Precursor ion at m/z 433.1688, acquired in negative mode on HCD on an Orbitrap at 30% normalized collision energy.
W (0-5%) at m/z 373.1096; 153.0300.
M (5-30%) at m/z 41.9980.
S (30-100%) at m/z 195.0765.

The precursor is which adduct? [M-H]-. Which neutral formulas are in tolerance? C19H32ClF4O2P (-0.9 ppm), C24H23FN4O3 (+1.5 ppm), C16H34Cl2FN4O2P (-4.5 ppm), C19H32ClFN4S2 (+4.6 ppm); 96 CHNOPSFCl formulas within 5 ppm. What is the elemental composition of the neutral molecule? C24H23FN4O3. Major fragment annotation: 153.0300 C6H5N2O3-; 41.9980 CNO-. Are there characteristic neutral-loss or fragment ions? 41.9980 = cyanate. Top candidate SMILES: c1(C2NC(=O)NC(C)=C2C(=O)OC(C)C)cn(-c2ccccc2)nc1-c1ccc(F)cc1.
